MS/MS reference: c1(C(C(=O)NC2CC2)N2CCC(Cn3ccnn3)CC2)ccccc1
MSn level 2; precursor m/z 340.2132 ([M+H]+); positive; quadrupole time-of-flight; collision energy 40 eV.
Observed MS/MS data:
- DOMINANT (>30%): 98.0971 [C6H12N+]; 103.0548 [C8H7+]; 129.0703 [C10H9+]; 146.0970 [C10H12N+]; 158.0970 [C11H12N+]; 186.1284 [C13H16N+]
- INTERMEDIATE (5-30%): 91.0550 [C7H7+]; 118.0662 [C8H8N+]; 127.0548 [C10H7+]; 128.0626 [C10H8+]; 131.0779; 135.0811; 188.1438 [C13H18N+]; 255.1611 [C15H19N4+]; 271.1815 [C17H23N2O+]
- MINOR (<5%): 227.1549 [C15H19N2+]
Ion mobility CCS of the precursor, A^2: 186.1
